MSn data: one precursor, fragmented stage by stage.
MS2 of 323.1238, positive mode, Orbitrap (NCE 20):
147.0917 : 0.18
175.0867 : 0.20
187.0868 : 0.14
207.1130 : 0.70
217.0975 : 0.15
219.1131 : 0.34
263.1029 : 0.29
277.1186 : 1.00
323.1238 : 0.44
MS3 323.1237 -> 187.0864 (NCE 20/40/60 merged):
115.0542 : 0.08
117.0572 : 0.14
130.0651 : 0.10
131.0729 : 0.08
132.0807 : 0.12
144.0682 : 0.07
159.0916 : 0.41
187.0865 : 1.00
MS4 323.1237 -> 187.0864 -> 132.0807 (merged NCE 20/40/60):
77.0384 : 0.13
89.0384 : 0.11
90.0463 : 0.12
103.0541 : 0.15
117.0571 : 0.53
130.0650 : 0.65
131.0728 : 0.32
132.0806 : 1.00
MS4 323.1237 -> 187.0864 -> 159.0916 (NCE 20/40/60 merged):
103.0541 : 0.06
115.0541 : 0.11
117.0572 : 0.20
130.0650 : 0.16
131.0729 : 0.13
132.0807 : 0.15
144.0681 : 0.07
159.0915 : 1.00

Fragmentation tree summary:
C15H19N2O6+ -(C4H8O5)-> C11H11N2O+ -(C2HNO)-> C9H10N+
C15H19N2O6+ -(C4H8O5)-> C11H11N2O+ -(CO)-> C10H11N2+
Question: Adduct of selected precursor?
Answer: [M+H]+
Question: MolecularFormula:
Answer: C15H18N2O6
Question: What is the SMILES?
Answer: COC(=O)N1CCCc2cc(NC(=O)COCC(=O)O)ccc21
